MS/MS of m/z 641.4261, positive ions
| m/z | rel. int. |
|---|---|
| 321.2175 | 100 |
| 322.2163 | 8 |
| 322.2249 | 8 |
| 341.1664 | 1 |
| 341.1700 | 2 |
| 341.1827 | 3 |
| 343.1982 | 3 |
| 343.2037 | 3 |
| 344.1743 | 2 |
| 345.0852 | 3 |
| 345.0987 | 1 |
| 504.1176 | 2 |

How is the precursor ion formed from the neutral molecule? [2M+H]+. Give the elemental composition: C18H28N2O3. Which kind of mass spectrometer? Bruker timsTOF Pro 2. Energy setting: 20 eV. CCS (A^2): 249.8.
